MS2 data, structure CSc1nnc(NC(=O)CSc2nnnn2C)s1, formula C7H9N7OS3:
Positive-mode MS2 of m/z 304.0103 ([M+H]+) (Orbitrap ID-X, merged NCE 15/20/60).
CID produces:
55.0288	9
56.0128	23
59.9899	9
74.0055	17
90.9667	55
101.0165	11
105.9774	12
147.9995	32
157.0177	41
191.9716	100
219.9668	54
304.0103	31
